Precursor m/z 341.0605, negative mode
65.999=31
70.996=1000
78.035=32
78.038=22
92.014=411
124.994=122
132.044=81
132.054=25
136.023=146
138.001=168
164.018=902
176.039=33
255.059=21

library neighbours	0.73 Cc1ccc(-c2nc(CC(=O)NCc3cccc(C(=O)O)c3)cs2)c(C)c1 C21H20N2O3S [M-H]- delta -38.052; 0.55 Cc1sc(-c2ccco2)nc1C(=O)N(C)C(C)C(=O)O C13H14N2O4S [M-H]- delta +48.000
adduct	[M-H]-
neutral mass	342.0674
formula	C17H14N2O4S
fragments	164.018 C8H6NOS-; 138.001 C6H4NOS-; 136.023 C7H6NS-; 132.044 C8H6NO-; 124.994 C5H3NOS-
smiles	O=C(Cc1csc(-c2ccoc2)n1)NCc1cccc(C(=O)O)c1
name	3-({2-[2-(furan-3-yl)-1,3-thiazol-4-yl]acetamido}methyl)benzoic acid
instrument	Bruker timsTOF Pro 2
collision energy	40 eV
ccs	177.9
